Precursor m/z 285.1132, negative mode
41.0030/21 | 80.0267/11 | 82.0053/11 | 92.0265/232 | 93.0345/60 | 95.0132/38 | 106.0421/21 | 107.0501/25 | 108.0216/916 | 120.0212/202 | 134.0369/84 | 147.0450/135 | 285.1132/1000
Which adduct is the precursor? [M-H]-
Theoretical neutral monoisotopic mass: 286.1205
Candidate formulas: C17H18O4 (-0.1 ppm), C12H21F3O2S (-3.4 ppm), C10H15F5N4 (-4.2 ppm), C12H18F4O3 (+4.4 ppm), C18H19FS (+4.6 ppm); 18 CHNOPSFCl formulas within 5 ppm
Identify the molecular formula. C17H18O4
Class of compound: Phenylpropanoids and polyketides / Linear 1,3-diarylpropanoids
Proposed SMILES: COc1cccc(OC)c1CCC(=O)c1ccc(O)cc1
Which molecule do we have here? Cochinchinenin A
MS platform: Orbitrap ID-X, MSn scans merged into one pseudo-MS2
Energy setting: NCE 20/40/45/60 merged
